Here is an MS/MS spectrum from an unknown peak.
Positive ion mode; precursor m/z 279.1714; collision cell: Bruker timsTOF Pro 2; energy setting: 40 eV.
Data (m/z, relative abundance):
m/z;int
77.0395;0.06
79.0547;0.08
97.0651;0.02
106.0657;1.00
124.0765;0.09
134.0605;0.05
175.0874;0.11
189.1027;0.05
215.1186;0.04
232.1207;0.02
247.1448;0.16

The [M+H]+ assignment implies a neutral mass of 279.1714 - 1.0073 = 278.1641 Da.
Even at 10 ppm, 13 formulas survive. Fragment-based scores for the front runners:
C15H22N2O3 +3.9 ppm, 94%
C13H19FN6 -5.0 ppm, 64%
C9H23N6O2P +7.6 ppm, 38%
C8H19FN8O2 +9.4 ppm, 29%
Under C15H22N2O3, m/z 247.1448 reads as C14H19N2O2+; under C13H19FN6 it has no valid formula.
Top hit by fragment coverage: C15H22N2O3 [+3.9 ppm, RDBE 6]
Assign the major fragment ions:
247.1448 C14H19N2O2+, loss of methanol (CH4O)
175.0874 C10H11N2O+, loss of C5H12O2
124.0765 C7H10NO+, loss of C8H13NO2
106.0657 C7H8N+, loss of C8H15NO3
79.0547 C6H7+, loss of C9H16N2O3
Explained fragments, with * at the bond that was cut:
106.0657 *c1cc(CC)ccn1
Answer: C15H22N2O3, CCc1ccnc(C(=O)N2CC(OC)CC2COC)c1
